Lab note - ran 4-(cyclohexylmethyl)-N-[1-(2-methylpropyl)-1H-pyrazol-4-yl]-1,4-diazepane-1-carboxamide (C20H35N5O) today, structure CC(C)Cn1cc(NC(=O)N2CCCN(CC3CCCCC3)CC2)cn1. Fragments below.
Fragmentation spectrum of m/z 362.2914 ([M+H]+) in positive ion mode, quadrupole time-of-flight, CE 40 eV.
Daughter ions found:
[72.081,3] (C4H10N+)
[97.101,3] (C7H13+)
[101.108,6] (C5H13N2+)
[126.128,3] (C8H16N+)
[140.144,5] (C9H18N+)
[154.159,4] (C10H20N+)
[166.098,2] (C8H12N3O+)
[169.170,9] (C10H21N2+)
[195.150,8] (C11H19N2O+)
[195.186,3] (C12H23N2+)
[197.202,100] (C12H25N2+)
CCS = 196.7
